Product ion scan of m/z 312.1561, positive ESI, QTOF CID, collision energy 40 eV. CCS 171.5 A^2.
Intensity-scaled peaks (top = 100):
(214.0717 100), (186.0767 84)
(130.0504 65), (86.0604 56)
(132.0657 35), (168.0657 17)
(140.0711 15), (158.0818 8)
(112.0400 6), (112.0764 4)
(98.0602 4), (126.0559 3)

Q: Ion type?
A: [M+H]+
Q: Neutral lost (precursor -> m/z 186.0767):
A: C6H10N2O
Q: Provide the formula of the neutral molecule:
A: C14H21N3O5
Q: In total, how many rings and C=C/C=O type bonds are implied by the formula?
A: 6
Q: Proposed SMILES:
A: CC(C)(C)c1noc(CCC(=O)N2CCOC(C(=O)O)C2)n1
